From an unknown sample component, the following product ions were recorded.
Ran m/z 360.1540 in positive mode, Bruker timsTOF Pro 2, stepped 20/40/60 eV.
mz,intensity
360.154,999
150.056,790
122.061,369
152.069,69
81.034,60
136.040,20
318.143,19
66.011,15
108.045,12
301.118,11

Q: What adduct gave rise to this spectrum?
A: [M+H]+
Q: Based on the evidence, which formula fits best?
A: C16H20F3N3O3
Q: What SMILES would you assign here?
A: COc1cc(C(=O)N2CC(NC(C)=O)CCC2C(F)(F)F)cc(C)n1
Q: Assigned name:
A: N-[1-(2-methoxy-6-methylpyridine-4-carbonyl)-6-(trifluoromethyl)piperidin-3-yl]acetamide
